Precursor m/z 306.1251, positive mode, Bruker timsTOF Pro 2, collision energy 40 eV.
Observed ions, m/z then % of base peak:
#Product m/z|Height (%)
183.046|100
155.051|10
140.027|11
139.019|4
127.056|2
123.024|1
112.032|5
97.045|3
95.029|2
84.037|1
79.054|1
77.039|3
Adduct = [M+H]+
Formula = C15H16FN3O3
Smiles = COc1cc(F)c(C(=O)N2CCc3[nH]ncc3C2)cc1OC
